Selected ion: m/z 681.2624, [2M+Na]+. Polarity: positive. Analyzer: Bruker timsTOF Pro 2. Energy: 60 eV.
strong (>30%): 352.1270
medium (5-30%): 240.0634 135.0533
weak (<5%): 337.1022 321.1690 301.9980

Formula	C17H19N3O4
Groups	amide, methoxy, urea, benzene ring, furan
Smiles	COc1cccc2c(C)c(C(=O)N3CC(N4CCNC4=O)C3)oc12
